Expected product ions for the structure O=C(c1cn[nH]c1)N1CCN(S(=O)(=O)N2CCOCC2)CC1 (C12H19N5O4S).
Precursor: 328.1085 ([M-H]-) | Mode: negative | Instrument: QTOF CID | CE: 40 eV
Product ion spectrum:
94.018:16 147.023:21[C4H7N2O2S-] 163.062:32[C7H7N4O-] 165.034:27[C4H9N2O3S-] 177.078:76[C8H9N4O-] 234.093:100[C8H16N3O3S-] 328.110:42[C12H18N5O4S-]
CCS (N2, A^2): 179.0
